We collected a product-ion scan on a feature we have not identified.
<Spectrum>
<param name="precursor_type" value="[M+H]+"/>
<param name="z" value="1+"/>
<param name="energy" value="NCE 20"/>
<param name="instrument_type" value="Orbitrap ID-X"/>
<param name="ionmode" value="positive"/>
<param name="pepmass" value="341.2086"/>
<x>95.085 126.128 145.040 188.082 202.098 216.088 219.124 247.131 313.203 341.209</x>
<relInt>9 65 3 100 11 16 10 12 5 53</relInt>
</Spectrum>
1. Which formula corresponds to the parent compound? C18H24N6O
2. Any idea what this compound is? 4-methyl-1-[5-(1H-1,2,3-triazol-1-yl)pyridine-3-carbonyl]-1,4-diazaspiro[5.5]undecane
3. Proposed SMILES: C(=O)(c1cncc(-n2ccnn2)c1)N1CCN(C)CC12CCCCC2
